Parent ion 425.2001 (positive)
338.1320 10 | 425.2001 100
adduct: [M+H]+
formula: C23H28N4O2S
smiles: COc1ccc(-c2nc(N3CCN(CCO)CC3)c3c4c(sc3n2)CCCC4)cc1
instrument: Orbitrap ID-X
collision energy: 20% (normalized)
